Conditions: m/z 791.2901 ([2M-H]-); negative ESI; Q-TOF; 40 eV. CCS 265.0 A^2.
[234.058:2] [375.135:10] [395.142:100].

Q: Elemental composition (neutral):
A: C22H21FN2O4
Q: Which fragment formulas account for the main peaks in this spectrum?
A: 375.135 C22H19N2O4-
Q: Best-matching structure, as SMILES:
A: O=C(CCc1ncc(-c2ccccc2F)o1)N1CCOC(c2cccc(O)c2)C1
Q: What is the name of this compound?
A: 3-[5-(2-fluorophenyl)-1,3-oxazol-2-yl]-1-[2-(3-hydroxyphenyl)morpholin-4-yl]propan-1-one
